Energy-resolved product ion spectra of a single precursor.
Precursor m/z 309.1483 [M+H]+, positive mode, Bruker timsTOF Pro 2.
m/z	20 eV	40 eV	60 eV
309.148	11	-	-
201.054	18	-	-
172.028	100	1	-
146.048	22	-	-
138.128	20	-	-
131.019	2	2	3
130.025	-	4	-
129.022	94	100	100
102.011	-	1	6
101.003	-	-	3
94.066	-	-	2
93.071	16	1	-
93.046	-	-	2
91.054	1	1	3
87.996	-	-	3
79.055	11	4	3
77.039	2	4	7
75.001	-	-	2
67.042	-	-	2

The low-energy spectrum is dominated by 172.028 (C6H7ClN3O+), the high-energy spectrum by 129.022 (C5H6ClN2+).
Formula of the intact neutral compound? C15H21ClN4O. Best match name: N-[(4-chloro-1-methyl-1H-pyrazol-3-yl)methyl]-2,3-dicyclopropylazetidine-1-carboxamide. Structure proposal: Cn1cc(Cl)c(CNC(=O)N2CC(C3CC3)C2C2CC2)n1.
